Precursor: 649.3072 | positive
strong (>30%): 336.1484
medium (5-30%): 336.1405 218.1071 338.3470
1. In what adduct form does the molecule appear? [2M+Na]+
2. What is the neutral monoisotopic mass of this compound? 313.1590
3. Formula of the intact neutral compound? C18H20FN3O
4. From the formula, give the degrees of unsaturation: 10
5. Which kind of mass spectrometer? Bruker timsTOF Pro 2
6. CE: 60 eV
7. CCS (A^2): 253.9
